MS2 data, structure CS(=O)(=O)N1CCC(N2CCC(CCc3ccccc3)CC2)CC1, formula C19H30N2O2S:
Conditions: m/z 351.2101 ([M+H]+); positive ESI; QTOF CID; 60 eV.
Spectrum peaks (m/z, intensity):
short (0-5%) | 117.070 [C9H9+], 131.086 [C10H11+], 162.059 [C6H12NO2S+]
medium (5-30%) | 82.065 [C5H8N+], 83.073 [C5H9N+], 91.055 [C7H7+], 108.012 [C2H6NO2S+], 190.160 [C13H20N+]
tall (30-100%) | 84.081 [C5H10N+]
